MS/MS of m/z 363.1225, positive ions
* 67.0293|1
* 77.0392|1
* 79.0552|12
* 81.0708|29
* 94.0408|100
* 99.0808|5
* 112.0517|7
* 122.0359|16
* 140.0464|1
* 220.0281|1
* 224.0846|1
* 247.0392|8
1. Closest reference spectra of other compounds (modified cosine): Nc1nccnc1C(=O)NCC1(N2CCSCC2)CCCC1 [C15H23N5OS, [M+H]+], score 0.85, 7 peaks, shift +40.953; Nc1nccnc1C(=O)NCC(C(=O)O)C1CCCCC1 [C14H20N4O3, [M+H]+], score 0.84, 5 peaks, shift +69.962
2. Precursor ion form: [M+H]+
3. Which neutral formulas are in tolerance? C17H19ClN4O3 (+1.8 ppm), C16H27O3PS2 (+3.6 ppm), C10H15F5N6O3 (+7.3 ppm); 118 CHNOPSFCl formulas within 10 ppm
4. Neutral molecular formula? C17H19ClN4O3
5. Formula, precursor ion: C17H20ClN4O3+
6. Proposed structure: Nc1nccnc1C(=O)Nc1cc(Cl)ccc1OCC1CCCCO1
7. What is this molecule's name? 3-amino-N-{5-chloro-2-[(oxan-2-yl)methoxy]phenyl}pyrazine-2-carboxamide
8. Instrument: Bruker timsTOF Pro 2
9. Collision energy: 40 eV
10. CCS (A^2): 192.2
